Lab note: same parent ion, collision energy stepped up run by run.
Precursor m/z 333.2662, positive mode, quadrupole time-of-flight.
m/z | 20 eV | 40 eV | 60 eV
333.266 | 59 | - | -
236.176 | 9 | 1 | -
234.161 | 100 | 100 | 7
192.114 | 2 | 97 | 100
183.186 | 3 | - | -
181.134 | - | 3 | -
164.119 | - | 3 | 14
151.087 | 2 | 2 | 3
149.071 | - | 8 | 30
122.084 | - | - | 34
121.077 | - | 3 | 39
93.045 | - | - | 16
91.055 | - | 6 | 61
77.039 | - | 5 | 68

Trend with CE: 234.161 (C13H20N3O+) dominant early, 192.114 (C10H14N3O+) dominant late.
Adduct	[M+H]+
Fragments	234.161 C13H20N3O+; 192.114 C10H14N3O+; 164.119 C9H14N3+; 149.071 C8H9N2O+; 122.084 C7H10N2+; 121.077 C7H9N2+; 93.045 C5H5N2+
Formula	C19H32N4O
Smiles	CCCN(CCN1CCCCCC1)C(=O)c1cc(CC)nnc1C
